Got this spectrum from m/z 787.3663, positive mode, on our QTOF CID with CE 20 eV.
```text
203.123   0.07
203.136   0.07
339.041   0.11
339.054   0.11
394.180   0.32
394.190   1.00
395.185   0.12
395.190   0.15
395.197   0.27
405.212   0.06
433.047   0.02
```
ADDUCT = [2M+H]+
NEUTRAL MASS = 393.1801
FORMULA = C21H23N5O3
